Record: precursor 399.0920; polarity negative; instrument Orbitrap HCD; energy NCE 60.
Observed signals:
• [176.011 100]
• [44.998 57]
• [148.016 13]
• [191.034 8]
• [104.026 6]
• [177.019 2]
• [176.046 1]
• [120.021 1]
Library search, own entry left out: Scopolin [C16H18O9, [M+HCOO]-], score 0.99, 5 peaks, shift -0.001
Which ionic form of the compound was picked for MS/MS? [M+HCOO]-
Molecular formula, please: C16H18O9
Assign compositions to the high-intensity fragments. 176.011 C9H4O4-, 148.016 C8H4O3-, 44.998 CHO2-
Where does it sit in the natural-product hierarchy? Shikimates and Phenylpropanoids; Coumarins
Can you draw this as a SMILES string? COc1cc2oc(=O)ccc2cc1OC1OC(CO)C(O)C(O)C1O
Which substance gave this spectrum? Magnolioside
Known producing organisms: Artemisia santolinifolia, Artemisia gmelinii, Artemisia chamaemelifolia, Artemisia capillaris
